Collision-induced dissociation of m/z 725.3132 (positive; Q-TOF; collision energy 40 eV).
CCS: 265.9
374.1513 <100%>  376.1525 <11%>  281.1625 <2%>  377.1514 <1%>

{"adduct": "[2M+Na]+", "neutral_mass": "351.1617", "formula": "C17H25N3O3S", "smiles": "CNS(=O)(=O)N1CCC(C(=O)NC2CCc3cc(C)ccc32)CC1"}
